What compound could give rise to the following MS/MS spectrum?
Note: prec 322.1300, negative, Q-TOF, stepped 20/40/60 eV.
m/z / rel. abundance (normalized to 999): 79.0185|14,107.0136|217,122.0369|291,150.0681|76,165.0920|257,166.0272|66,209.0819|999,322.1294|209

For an [M-H]- ion, the uncharged species has mass 322.1300 + 1.0073 = 323.1373 Da.
The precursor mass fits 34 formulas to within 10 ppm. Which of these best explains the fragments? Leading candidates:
C9H21N7O4S -0.9 ppm, 100%
C16H21NO6 +1.2 ppm, 100%
C12H17N7O4 +9.5 ppm, 100%
Spectrum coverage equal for C16H21NO6 and C12H17N7O4. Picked C16H21NO6, +1.2 ppm, RDBE 7.
Diagnostic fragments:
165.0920 C10H13O2-, loss of C6H7NO4
150.0681 C9H10O2-, loss of C7H10NO4
122.0369 C7H6O2-, loss of C9H14NO4
Matched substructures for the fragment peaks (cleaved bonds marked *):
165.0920 *c1ccc(OC(C)C)c(OC)c1
122.0369 *Oc1ccc(*)cc1OC
Answer: C16H21NO6, COc1cc(C(=O)N2CCOCC2C(=O)O)ccc1OC(C)C
